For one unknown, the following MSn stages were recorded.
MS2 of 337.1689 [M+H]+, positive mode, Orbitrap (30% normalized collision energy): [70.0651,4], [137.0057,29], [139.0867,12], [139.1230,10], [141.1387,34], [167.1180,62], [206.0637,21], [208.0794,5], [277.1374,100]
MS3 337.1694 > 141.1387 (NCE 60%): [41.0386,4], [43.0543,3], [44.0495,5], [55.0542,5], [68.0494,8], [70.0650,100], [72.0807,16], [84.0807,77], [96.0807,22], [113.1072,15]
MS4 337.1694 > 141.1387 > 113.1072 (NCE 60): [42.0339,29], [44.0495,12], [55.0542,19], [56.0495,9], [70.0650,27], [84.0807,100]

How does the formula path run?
C16H25N4O2S+ -(C8H8N2O2S)-> C8H17N2+ -(C2H4)-> C6H13N2+
Chemical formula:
C16H24N4O2S
Structure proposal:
NC(=O)NC(CC(=O)N1CCC(N2CCCC2)C1)c1cccs1
